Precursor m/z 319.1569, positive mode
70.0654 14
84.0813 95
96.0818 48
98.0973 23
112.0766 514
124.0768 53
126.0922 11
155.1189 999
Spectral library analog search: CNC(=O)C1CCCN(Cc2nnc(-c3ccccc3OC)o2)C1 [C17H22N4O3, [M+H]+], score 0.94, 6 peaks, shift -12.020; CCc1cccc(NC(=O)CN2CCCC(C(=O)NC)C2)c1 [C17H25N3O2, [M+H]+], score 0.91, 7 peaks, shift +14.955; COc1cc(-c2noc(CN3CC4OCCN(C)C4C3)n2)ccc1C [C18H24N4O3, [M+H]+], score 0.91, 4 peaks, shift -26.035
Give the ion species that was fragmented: [M+H]+
Top-ranked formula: C16H19FN4O2
Annotated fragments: 155.1189 C8H15N2O+, 112.0766 C6H10NO+, 96.0818 C6H10N+, 84.0813 C5H10N+
Neutral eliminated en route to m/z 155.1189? C8H5FN2O
Diagnostic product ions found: 84.0813 = tetrahydropyridinium (piperidine type)
Elucidated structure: CNC(=O)C1CCCN(Cc2nc(-c3ccc(F)cc3)no2)C1
Identified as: 1-{[3-(4-fluorophenyl)-1,2,4-oxadiazol-5-yl]methyl}-N-methylpiperidine-3-carboxamide
Instrument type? Bruker timsTOF Pro 2
Energy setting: 40 eV
Collision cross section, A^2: 178.5
